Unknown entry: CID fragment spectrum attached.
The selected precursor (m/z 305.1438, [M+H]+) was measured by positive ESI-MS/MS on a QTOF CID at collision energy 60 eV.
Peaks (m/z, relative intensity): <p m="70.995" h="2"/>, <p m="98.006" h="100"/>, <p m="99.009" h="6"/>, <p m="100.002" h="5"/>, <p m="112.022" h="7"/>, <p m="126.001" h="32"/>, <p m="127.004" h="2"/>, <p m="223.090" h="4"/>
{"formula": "C15H20N4OS", "groups": "amide, piperidine, pyrazole, thiazole", "smiles": "C1(Cn2cc(C)cn2)CCCCN1C(=O)c1cnc(C)s1", "name": "1-(2-methyl-1,3-thiazole-5-carbonyl)-2-[(4-methyl-1H-pyrazol-1-yl)methyl]piperidine"}
